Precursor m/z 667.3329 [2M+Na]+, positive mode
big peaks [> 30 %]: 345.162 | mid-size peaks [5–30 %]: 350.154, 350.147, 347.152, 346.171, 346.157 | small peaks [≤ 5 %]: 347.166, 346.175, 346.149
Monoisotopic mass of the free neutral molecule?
322.1715
Which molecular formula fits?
C17H26N2O2S
Looking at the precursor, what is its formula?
C34H52N4NaO4S2+
Instrument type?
Bruker timsTOF Pro 2
Energy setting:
60 eV
CCS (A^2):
248.6
